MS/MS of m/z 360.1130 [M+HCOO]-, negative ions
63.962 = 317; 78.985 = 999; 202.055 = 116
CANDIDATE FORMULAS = C14H19ClFN3O2 (-0.6 ppm), C12H15F2N5O3 (+1.6 ppm), C15H23ClNO2P (-2.2 ppm), C14H21NO5S (+2.4 ppm), C7H16ClF2N9O (+4.3 ppm); 42 CHNOPSFCl formulas within 10 ppm
FORMULA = C14H21NO5S
PRECURSOR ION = C15H22NO7S-
FRAGMENTS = 202.055 C8H12NO3S-, 78.985 CH3O2S-, 63.962 O2S-
GROUPS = amide, sulfone, alcohol, furan
SMILES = Cc1cc(CO)oc1C(=O)NC1CCCCC1S(C)(=O)=O
INSTRUMENT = Bruker timsTOF Pro 2
COLLISION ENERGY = 40 eV
CCS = 180.1
